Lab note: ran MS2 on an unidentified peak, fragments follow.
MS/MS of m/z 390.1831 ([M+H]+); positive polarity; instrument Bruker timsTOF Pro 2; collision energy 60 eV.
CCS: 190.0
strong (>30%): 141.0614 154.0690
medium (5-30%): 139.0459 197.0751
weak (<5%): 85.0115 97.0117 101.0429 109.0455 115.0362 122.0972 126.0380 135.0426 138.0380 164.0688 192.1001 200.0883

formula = C18H26F3N3OS
groups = urea; piperidine; thiazole; trifluoromethyl
smiles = CCc1nc(CCNC(=O)N2CCC(C(F)(F)F)C3(CCC3)C2)sc1C
